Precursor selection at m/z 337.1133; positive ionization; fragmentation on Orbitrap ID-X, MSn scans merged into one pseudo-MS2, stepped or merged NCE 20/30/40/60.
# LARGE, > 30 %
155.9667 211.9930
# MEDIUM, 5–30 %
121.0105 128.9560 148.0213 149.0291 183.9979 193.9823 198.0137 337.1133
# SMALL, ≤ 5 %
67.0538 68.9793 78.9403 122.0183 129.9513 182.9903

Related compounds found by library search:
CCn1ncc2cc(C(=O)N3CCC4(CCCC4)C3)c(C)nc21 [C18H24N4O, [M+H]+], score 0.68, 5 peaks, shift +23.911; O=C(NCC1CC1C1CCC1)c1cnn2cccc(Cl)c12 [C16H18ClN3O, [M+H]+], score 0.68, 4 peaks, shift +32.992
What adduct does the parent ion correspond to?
[M+H]+
Exact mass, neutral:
336.1063
Which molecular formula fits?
C17H21ClN2OS
Identify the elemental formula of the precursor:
C17H22ClN2OS+
What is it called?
2-CHLORO-N-[2-(CYCLOHEX-1-EN-1-YL)ETHYL]-4-ETHYL-4H-THIENO[3,2-B]PYRROLE-5-CARBOXAMIDE
Structural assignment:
CCn1c(C(=O)NCCC2=CCCCC2)cc2sc(Cl)cc21
